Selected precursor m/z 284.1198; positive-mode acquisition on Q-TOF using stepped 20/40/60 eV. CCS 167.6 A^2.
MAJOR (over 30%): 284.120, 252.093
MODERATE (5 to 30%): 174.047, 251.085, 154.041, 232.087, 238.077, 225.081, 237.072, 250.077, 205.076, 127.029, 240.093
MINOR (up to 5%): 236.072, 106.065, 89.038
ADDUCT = [M+H]+
NEUTRAL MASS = 283.1121
PRECURSOR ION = C16H15FN3O+
FORMULA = C16H14FN3O
GROUPS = methoxy; aniline nitrogen; benzene ring; pyrimidine; aryl fluoride
SMILES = COCc1cccc(Nc2ncnc3c(F)cccc23)c1
NAME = 8-fluoro-N-[3-(methoxymethyl)phenyl]quinazolin-4-amine
